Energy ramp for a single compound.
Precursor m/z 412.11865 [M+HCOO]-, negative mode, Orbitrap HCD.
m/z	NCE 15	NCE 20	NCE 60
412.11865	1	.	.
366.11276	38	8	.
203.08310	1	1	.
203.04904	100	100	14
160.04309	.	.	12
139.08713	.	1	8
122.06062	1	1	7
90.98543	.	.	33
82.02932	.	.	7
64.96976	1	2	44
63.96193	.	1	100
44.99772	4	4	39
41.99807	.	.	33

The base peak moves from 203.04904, C7H11N2O3S-, at the lowest energy to 63.96193, O2S-, at the highest.
Question: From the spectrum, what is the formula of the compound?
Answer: C16H21N3O5S
Question: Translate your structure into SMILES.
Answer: COc1ccc(CNC(=O)N2CC3(C2)C(C(N)=O)CCS3(=O)=O)cc1
Question: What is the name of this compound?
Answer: N2-[(4-methoxyphenyl)methyl]-5,5-dioxo-5lambda6-thia-2-azaspiro[3.4]octane-2,8-dicarboxamide
